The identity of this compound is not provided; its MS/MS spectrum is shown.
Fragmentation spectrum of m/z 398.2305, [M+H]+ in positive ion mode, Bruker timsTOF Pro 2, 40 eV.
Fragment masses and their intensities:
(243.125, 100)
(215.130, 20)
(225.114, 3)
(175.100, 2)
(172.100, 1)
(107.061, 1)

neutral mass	397.2226
precursor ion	C20H28N7O2+
formula	C20H27N7O2
smiles	Cc1cc(C)nc(-n2cc(C(=O)N3CCC4C(C3)NC(=O)N4C)c(C(C)C)n2)n1
